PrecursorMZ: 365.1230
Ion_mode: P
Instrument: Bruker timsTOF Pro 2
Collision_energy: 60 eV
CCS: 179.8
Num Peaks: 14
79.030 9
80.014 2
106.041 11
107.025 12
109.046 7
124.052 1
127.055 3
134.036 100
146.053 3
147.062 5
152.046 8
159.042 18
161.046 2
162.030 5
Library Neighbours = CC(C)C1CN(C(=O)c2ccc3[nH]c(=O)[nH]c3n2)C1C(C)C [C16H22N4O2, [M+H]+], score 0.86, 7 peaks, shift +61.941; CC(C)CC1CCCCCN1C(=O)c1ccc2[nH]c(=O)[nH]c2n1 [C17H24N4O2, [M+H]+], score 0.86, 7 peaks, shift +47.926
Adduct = [M+H]+
Neutral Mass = 364.1147
Candidate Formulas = C21H23Cl2F (-1.0 ppm), C19H24O3S2 (-2.6 ppm), C17H15F3N4O2 (+2.8 ppm); 115 CHNOPSFCl formulas within 10 ppm
Formula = C17H15F3N4O2
Fragments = 162.030 C7H4N3O2+; 159.042 C8H6F3+
Smiles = CC(Cc1ccccc1C(F)(F)F)NC(=O)c1ccc2[nH]c(=O)[nH]c2n1
